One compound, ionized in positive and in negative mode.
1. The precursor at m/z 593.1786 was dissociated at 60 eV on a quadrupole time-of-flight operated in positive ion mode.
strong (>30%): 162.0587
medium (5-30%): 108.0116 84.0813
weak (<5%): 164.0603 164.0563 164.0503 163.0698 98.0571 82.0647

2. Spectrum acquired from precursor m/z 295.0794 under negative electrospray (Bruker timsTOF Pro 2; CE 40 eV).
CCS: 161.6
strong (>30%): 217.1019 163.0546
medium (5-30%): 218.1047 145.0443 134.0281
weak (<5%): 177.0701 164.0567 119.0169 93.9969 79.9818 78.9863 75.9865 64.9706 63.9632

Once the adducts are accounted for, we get 296.0857 from 593.1786 as [2M+H]+, 296.0867 from 295.0794 as [M-H]-.
Suggest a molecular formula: C10H20N2O4S2. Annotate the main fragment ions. from the [2M+H]+ precursor, 162.0587 C6H12NO2S+, 108.0116 C2H6NO2S+, 84.0813 C5H10N+. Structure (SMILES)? CC1(S(=O)(=O)NC2CCCN(S(C)(=O)=O)C2)CC1. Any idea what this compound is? N-(1-methanesulfonylpiperidin-3-yl)-1-methylcyclopropane-1-sulfonamide.
